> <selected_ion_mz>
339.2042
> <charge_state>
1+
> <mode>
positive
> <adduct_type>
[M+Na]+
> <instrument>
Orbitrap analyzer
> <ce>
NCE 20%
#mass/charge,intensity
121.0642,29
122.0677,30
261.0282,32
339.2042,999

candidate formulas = C19H28N2O2 (-0.3 ppm), C14H29ClN6 (+2.4 ppm), C14H28F4N2O (+3.8 ppm), C16H29FN2O3 (-3.9 ppm); 7 CHNOPSFCl formulas within 5 ppm
formula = C19H28N2O2
smiles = CC(C)(C)C(=O)NCCC(=O)N1CCCC1Cc1ccccc1
